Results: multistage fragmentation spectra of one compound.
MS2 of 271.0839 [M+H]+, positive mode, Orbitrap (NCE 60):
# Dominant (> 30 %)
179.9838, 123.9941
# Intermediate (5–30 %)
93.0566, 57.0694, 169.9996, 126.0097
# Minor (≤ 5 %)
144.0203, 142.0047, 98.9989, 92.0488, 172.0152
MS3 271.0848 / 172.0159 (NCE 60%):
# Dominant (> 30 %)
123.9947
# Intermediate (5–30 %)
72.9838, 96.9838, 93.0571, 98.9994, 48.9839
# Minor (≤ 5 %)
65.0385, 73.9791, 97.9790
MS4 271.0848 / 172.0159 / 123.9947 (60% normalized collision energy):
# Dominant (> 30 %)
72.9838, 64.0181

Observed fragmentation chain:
C12H16ClN2O3+, minus C5H9NO gives C7H7ClNO2+, minus CH4O2 gives C6H3ClN+
Question: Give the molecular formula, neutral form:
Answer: C12H15ClN2O3
Question: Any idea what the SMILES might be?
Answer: CC(C)(C)NC(=O)Nc1ccc(Cl)c(C(=O)O)c1
